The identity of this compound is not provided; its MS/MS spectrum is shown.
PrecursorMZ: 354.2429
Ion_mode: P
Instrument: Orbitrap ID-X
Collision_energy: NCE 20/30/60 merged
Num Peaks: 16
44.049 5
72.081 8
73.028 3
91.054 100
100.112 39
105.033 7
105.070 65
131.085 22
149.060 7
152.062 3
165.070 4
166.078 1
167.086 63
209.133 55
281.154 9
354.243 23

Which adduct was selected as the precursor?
[M+H]+
Parent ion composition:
C23H32NO2+
Fragment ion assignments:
209.133 C16H17+; 167.086 C13H11+; 100.112 C6H14N+
What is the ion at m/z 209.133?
C16H17+
Proposed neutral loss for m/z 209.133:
C7H15NO2
Elemental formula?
C23H31NO2
Determine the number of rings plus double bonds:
9
Groups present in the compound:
ester; tertiary amine; benzene ring
Name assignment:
proadifen
Any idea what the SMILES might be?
CCCC(C(=O)OCCN(CC)CC)(c1ccccc1)c1ccccc1
